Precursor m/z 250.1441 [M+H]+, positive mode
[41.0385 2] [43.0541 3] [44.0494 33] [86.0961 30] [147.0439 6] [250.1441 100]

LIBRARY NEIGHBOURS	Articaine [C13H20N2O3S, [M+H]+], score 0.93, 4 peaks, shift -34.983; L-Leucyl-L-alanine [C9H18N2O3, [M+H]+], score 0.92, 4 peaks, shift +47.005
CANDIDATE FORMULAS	C14H19NO3 (+1.3 ppm), C12H21F2NS (+2.2 ppm), C11H20FNO4 (-3.3 ppm), C9H20ClN5O (+4.8 ppm); 5 CHNOPSFCl formulas within 5 ppm
FORMULA	C14H19NO3
CLASS	Organoheterocyclic compounds > Benzopyrans > 1-benzopyrans
SMILES	CCCN1CCOC2c3cc(O)ccc3OCC21
INSTRUMENT	Orbitrap ID-X
COLLISION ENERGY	stepped or merged NCE 15/20/30/60
